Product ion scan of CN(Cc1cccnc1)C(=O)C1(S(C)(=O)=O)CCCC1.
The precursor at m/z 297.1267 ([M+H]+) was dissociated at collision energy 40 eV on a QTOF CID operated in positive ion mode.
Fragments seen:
s (>30%): [121.0769]
m (5-30%): [92.0500, 93.0576, 146.0970, 217.1348]
w (<5%): [80.0506, 95.0501, 104.0499, 108.0808]
Collision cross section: 164.5
